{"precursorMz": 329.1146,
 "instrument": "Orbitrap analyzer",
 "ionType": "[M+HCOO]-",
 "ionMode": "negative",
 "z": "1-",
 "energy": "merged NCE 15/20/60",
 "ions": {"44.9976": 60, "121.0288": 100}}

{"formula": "C16H16N2O3", "precursor_ion": "C17H17N2O5-", "smiles": "O=C(NCCCOC(=O)c1ccccc1)c1ccncc1"}
